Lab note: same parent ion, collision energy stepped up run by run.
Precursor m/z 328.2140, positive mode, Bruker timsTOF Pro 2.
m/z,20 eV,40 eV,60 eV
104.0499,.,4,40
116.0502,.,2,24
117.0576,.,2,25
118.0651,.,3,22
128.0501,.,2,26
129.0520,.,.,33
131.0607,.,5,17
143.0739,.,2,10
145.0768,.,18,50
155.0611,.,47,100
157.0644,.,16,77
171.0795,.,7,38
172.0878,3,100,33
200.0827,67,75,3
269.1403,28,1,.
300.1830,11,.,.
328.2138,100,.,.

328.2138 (C18H26N5O+) rules the low-energy spectrum, and 155.0611 (C10H7N2+) rules the high-energy one.
{"adduct": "[M+H]+", "formula": "C18H25N5O", "smiles": "CCN(C)C1CCN(C(=O)c2cccc(Nc3cnn(C)c3)c2)C1"}
